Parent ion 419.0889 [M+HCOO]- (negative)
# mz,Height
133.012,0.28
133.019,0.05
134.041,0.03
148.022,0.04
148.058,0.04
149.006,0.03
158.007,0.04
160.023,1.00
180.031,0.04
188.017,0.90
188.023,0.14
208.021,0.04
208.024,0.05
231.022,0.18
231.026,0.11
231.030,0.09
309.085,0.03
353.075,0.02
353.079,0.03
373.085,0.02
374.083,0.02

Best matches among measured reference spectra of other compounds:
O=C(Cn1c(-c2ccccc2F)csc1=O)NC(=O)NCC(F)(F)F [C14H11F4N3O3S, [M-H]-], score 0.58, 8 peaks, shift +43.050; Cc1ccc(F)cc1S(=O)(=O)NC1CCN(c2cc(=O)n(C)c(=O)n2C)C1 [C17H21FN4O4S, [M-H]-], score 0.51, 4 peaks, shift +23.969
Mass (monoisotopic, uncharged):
374.0901
Candidate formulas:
C19H16F2N2O2S (+1.7 ppm), C14H16F6N2OS (+5.2 ppm), C13H19ClN6O3S (-5.6 ppm), C14H14F4N6S (-8.0 ppm); 156 CHNOPSFCl formulas within 10 ppm
Elemental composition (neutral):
C19H16F2N2O2S
Major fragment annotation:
208.024 C10H7FNOS-; 188.017 C10H6NOS-; 160.023 C9H6NS-; 158.007 C9H4NS-
Give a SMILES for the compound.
Fc1ccc(CCNC(=O)Cn2c(-c3ccccc3F)csc2=O)cc1
Instrument:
Bruker timsTOF Pro 2
Energy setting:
40 eV
Collision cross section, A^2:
191.2
